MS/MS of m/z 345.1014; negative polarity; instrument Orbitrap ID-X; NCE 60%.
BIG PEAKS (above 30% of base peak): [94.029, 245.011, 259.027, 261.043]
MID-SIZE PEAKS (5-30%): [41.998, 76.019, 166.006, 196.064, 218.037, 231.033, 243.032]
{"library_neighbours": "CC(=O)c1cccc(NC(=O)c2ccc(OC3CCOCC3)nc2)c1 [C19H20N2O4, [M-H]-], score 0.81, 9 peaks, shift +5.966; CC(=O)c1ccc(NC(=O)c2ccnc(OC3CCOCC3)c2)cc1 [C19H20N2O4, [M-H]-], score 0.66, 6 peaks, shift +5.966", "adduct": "[M-H]-", "neutral_mass": "346.1084", "formula": "C18H19ClN2O3", "rdbe": "10", "smiles": "c1cc(C)c(NC(=O)c2ccc(OC3CCOCC3)nc2)cc1Cl", "name": "N-(5-chloro-2-methylphenyl)-6-(oxan-4-yloxy)pyridine-3-carboxamide"}
